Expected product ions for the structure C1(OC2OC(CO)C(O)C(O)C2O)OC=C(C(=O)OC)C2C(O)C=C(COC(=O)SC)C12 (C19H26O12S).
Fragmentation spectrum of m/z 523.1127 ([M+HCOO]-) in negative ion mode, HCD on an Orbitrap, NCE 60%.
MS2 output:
44.9976	1.000
46.9955	0.036
59.0132	0.192
68.9976	0.047
71.0132	0.144
85.0288	0.043
89.0237	0.057
101.0238	0.203
113.0238	0.044
119.0496	0.048
121.0288	0.045
137.0602	0.033
147.0443	0.061
161.0235	0.033
163.0392	0.033
191.0339	0.041
